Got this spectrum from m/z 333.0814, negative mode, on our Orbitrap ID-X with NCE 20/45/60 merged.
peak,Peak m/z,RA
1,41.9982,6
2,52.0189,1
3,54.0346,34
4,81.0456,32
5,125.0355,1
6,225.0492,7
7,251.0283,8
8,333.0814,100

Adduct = [M-H]-
Candidate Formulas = C18H14N4OS (-0.5 ppm), C10H16ClFN8S (-1.3 ppm), C15H12F2N4O3 (+2.8 ppm); 43 CHNOPSFCl formulas within 5 ppm
Formula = C18H14N4OS
Fragments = 251.0283 C14H7N2OS-, 225.0492 C13H9N2S-, 81.0456 C4H5N2-, 41.9982 CNO-
Rdbe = 14
Smiles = Cn1nccc1C(=O)Nc1ccc(-c2nc3ccccc3s2)cc1
